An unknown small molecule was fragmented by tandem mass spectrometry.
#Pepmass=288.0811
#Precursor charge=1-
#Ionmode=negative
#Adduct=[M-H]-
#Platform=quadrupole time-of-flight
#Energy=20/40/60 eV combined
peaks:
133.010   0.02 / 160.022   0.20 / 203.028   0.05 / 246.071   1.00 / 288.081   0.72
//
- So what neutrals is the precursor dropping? C2H2O (ketene) to 246.071
- Provide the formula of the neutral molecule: C14H15N3O2S
- Predicted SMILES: CC(=O)NCCNC(=O)c1ccc(-c2cscn2)cc1
- Give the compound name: N-(2-{[4-(1,3-thiazol-4-yl)phenyl]formamido}ethyl)acetamide
